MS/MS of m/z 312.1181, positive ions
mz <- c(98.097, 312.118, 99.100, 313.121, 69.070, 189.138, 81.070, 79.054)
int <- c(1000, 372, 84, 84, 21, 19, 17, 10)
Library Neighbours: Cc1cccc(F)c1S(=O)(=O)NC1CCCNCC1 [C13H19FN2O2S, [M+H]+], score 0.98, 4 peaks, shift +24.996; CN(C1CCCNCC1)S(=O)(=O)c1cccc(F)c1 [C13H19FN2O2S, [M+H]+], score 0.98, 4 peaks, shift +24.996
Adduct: [M+H]+
Candidate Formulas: C14H18FN3O2S (+1.4 ppm), C19H15F2NO (-4.3 ppm), C11H16F3N3O4 (+4.9 ppm), C16H19ClFNO2 (+6.4 ppm), C11H22NO7P (-8.2 ppm); 37 CHNOPSFCl formulas within 10 ppm
Formula: C14H18FN3O2S
Precursor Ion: C14H19FN3O2S+
Fragments: 98.097 C6H12N+
Smiles: CN(C1CCCNCC1)S(=O)(=O)c1cc(F)cc(C#N)c1
Instrument: Bruker timsTOF Pro 2
Collision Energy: 20/40/60 eV combined
Ccs: 174.0
